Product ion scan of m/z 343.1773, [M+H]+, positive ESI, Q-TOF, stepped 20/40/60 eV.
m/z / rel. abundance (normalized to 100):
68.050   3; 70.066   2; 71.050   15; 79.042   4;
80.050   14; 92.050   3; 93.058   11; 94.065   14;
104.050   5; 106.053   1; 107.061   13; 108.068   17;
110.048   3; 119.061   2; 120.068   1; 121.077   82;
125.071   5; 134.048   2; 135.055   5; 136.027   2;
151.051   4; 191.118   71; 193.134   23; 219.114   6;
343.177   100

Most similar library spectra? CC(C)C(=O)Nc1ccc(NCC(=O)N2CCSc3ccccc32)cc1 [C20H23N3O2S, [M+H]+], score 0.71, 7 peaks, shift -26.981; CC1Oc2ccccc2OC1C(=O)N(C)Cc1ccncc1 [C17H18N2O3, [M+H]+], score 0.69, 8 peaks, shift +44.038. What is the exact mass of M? 342.1692. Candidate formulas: C12H28Cl2N6O (-0.4 ppm), C18H22N4O3 (+2.4 ppm), C16H24F2N4S (+3.1 ppm), C14H26F3N2O2P (+4.7 ppm); 46 CHNOPSFCl formulas within 10 ppm. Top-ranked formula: C18H22N4O3. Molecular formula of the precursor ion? C18H23N4O3+. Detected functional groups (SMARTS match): methoxy; urea; pyridine. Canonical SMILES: COc1ncccc1NC(=O)N(Cc1ccncc1)CC1CCCO1. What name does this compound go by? 3-(2-methoxypyridin-3-yl)-1-[(oxolan-2-yl)methyl]-1-[(pyridin-4-yl)methyl]urea.
